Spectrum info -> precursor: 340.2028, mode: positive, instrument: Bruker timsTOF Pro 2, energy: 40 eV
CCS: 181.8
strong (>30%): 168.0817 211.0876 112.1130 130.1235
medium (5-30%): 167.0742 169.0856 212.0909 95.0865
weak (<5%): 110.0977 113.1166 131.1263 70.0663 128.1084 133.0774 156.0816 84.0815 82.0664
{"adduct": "[M+H]+", "neutral_mass": "339.1947", "formula": "C20H25N3O2", "fragments": "211.0876 C13H11N2O+, 168.0817 C12H10N+, 112.1130 C7H14N+", "smiles": "CC1CN(C(=O)NCc2cccc(-c3ccccn3)c2)CC(C)(C)O1", "name": "2,2,6-trimethyl-N-{[3-(pyridin-2-yl)phenyl]methyl}morpholine-4-carboxamide"}
